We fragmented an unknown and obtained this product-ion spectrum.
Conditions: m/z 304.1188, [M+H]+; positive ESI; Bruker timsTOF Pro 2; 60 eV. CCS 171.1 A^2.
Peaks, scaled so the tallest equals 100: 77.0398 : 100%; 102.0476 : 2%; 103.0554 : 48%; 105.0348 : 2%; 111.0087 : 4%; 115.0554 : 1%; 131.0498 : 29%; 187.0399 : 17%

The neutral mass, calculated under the [M+H]+ assumption, is 304.1188 - 1.0073 = 303.1115 Da.
Elemental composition C16H17NO5 (+2.8 ppm, RDBE 9), picked from 35 formulas within 10 ppm.
Given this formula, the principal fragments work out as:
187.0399 C11H7O3+, loss of C5H11NO2
131.0498 C9H7O+, loss of C7H11NO4
111.0087 C5H3O3+, loss of C11H15NO2
77.0398 C6H5+, loss of C10H13NO5; phenyl
Substructures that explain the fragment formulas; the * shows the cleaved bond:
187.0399 *C(=O)c1ccc(Oc2ccccc2)o1
111.0087 *Oc1ccc(C(*)=O)o1
77.0398 *c1ccccc1
Compound: O=C(c1ccc(Oc2ccccc2)o1)N1CC(O)CC1CO; Formula: C16H17NO5
